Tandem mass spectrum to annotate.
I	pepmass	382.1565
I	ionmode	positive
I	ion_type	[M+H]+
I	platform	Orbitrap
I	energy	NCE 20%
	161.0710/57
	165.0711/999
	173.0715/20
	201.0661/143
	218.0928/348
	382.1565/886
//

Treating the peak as [M+H]+ leaves a neutral of 382.1565 - 1.0073 = 381.1492 Da.
Taking C21H20FN3O3 from the 48 candidates at 5 ppm (+0.9 ppm error, RDBE 13).
Can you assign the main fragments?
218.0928 C11H12N3O2+, loss of C10H9FO
201.0661 C11H9N2O2+, loss of C10H12FNO
165.0711 C10H10FO+, loss of C11H11N3O2
161.0710 C9H9N2O+, loss of C12H12FNO2
Bond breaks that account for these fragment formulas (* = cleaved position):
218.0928 *NC(=O)Cn1c(C)nc2ccccc2c1=O
201.0661 *C(=O)Cn1c(C)nc2ccccc2c1=O
165.0711 *C1CCc2cc(F)c(OC)cc21
161.0710 *n1c(C)nc2ccccc2c1=O
Pretty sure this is COc1cc2c(cc1F)CCC2NC(=O)Cn1c(C)nc2ccccc2c1=O - formula checks out as C21H20FN3O3.
